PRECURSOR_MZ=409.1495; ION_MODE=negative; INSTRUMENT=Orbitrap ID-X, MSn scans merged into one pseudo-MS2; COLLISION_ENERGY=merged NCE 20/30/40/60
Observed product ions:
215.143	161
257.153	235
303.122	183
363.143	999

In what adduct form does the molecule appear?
[M+HCOO]-
Monoisotopic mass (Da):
364.1522
Determine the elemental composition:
C19H24O7
In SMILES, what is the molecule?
C=C1CC23CC1CCC2C12OC(=O)C(C)(C(O)C(O)C1O)C2C3C(=O)O
Compound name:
Gibberellin A79
